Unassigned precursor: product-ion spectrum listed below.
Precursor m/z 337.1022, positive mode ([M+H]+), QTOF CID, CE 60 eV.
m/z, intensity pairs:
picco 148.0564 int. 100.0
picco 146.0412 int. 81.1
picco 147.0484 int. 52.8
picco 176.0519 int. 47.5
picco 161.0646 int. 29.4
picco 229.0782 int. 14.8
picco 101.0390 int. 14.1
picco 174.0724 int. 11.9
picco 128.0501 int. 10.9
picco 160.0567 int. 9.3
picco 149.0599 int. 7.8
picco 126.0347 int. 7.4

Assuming [M+H]+, subtracting the adduct gives 337.1022 - 1.0073 = 336.0949 Da for the neutral.
Within 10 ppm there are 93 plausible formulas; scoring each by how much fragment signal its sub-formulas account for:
C14H11F3N6O +0.8 ppm, 100%
C16H15ClF2N4 -1.2 ppm, 100%
C16H17FN2O3S +1.6 ppm, 100%
Fragments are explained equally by C16H17FN2O3S and C14H11F3N6O; identified formula C16H17FN2O3S (+1.6 ppm, RDBE 9).
Formulas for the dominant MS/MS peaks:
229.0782 C13H10FN2O+, loss of C3H8O2S
148.0564 C9H7FN+, loss of C7H11NO3S
147.0484 C6H11O2S+, loss of C10H7FN2O
146.0412 C9H5FN+, loss of C7H13NO3S
So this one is 4-(6-fluoroquinoline-3-carbonyl)-2,2-dimethyl-1lambda6-thiomorpholine-1,1-dione, C16H17FN2O3S, with SMILES CC1(C)CN(C(=O)c2cnc3ccc(F)cc3c2)CCS1(=O)=O.
